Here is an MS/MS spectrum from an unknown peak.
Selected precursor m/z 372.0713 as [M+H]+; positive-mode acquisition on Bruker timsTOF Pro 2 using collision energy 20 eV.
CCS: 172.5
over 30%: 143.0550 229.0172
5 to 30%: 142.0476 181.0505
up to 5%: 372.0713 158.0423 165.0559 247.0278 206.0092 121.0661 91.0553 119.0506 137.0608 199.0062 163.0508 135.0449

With [M+H]+ as the ion type, we get M = 372.0713 - 1.0073 = 371.0640.
Formula: C16H15F2NO5S, +0.3 ppm, RDBE 9 (one of 146 candidates at 10 ppm).
Given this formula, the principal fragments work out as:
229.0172 C9H9O5S+, loss of C7H7F2N
142.0476 C7H6F2N+, loss of C9H10O5S
Fragmentation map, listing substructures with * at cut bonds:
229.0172 *S(=O)(=O)c1cc(CC(=O)O)ccc1OC
142.0476 *N(C)c1ccc(F)c(F)c1
So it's COc1ccc(CC(=O)O)cc1S(=O)(=O)N(C)c1ccc(F)c(F)c1, which fits C16H15F2NO5S.
